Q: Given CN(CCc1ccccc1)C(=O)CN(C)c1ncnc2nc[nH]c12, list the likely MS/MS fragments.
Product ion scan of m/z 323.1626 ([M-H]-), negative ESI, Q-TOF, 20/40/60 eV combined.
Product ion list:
1) (323.163 100%) C17H19N6O-
2) (160.063 50%) C7H6N5-
3) (188.058 34%) C8H6N5O-
4) (118.028 34%)
5) (173.034 28%) C7H3N5O-
6) (219.100 26%) C9H11N6O-
7) (117.020 21%) C5HN4-
8) (146.047 12%) C6H4N5-
